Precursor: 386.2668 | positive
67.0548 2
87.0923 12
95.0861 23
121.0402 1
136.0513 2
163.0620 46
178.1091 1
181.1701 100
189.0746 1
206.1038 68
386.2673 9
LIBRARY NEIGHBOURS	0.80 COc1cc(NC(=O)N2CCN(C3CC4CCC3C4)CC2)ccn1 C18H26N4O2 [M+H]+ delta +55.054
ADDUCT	[M+H]+
CANDIDATE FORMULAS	C20H31N7O (+1.3 ppm), C25H33F2N (+3.7 ppm), C16H37ClFN5O2 (-6.4 ppm), C21H36FNO4 (-8.6 ppm); 28 CHNOPSFCl formulas within 10 ppm
FORMULA	C20H31N7O
FRAGMENTS	206.1038 C9H12N5O+; 181.1701 C11H21N2+; 163.0620 C7H7N4O+; 95.0861 C7H11+; 87.0923 C4H11N2+
SMILES	O=C(Nc1cnc(N2CCNCC2)nc1)N1CCN(C2CC3CCC2C3)CC1
INSTRUMENT	Bruker timsTOF Pro 2
COLLISION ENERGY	20/40/60 eV combined
CCS	203.2
